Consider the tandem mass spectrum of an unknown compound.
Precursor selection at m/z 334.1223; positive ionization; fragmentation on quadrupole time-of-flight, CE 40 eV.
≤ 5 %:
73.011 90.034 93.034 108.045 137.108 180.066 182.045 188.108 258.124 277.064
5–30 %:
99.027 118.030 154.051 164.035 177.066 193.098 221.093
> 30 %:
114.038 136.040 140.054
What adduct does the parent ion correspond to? [M+H]+
Neutral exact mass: 333.1147
Elemental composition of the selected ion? C16H20N3O3S+
Interpreted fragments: 221.093 C11H13N2O3+, 193.098 C10H13N2O2+, 177.066 C9H9N2O2+, 164.035 C8H6NO3+, 140.054 C7H10NS+, 136.040 C7H6NO2+, 118.030 C7H4NO+, 114.038 C5H8NS+
What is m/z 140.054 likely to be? C7H10NS+
Which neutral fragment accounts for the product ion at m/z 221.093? C5H7NS
Identify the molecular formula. C16H19N3O3S
Unsaturation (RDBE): 9
Substructures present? carboxylic acid; amide; pyridine; thiazole
Structure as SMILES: Cc1nc(C)c(C(C)N(C)C(=O)c2ccc(C(=O)O)c(C)n2)s1
Proper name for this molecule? 6-{[1-(2,4-dimethyl-1,3-thiazol-5-yl)ethyl](methyl)carbamoyl}-2-methylpyridine-3-carboxylic acid
